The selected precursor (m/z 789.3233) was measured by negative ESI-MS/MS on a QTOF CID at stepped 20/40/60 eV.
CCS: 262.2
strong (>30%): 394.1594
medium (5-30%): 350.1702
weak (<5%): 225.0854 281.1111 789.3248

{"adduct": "[2M-H]-", "formula": "C19H23F2N3O4", "rdbe": "9", "groups": "carboxylic acid, amide, lactam, tertiary amine, benzene ring, piperazine, aryl fluoride", "name": "2-{3-[4-(3,4-difluorobenzoyl)piperazin-1-yl]-2-oxoazepan-1-yl}acetic acid", "smiles": "O=C(O)CN1CCCCC(N2CCN(C(=O)c3ccc(F)c(F)c3)CC2)C1=O"}
